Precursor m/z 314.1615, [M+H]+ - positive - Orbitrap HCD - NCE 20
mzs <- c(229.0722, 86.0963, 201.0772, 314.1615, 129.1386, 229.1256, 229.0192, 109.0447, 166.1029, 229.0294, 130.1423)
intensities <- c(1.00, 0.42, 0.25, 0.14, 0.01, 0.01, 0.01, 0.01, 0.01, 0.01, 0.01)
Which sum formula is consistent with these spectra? C16H19N5O2. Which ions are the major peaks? 229.0722 C11H9N4O2+; 201.0772 C10H9N4O+; 86.0963 C5H12N+. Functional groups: amide; pyrrolidine; pyrimidine. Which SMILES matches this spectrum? Cc1nc(-c2ncccn2)[nH]c(=O)c1CC(=O)N1CCC(C)C1.
